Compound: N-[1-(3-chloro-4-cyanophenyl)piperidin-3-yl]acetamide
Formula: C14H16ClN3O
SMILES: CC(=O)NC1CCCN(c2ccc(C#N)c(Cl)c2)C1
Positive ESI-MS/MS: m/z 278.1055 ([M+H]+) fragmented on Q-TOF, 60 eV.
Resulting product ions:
135.995	100	C7H3ClN+
155.061	59	C10H7N2+
163.006	48	C8H4ClN2+
100.019	43	C7H2N+
164.002	37
84.081	23	C5H10N+
142.053	22	C9H6N2+
